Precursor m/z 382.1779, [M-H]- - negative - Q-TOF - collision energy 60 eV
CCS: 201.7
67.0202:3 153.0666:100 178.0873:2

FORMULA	C21H25N3O4
RDBE	11
SMILES	CCNC(=O)c1ccc(CNC(=O)C2CCCCN2C(=O)c2ccco2)cc1
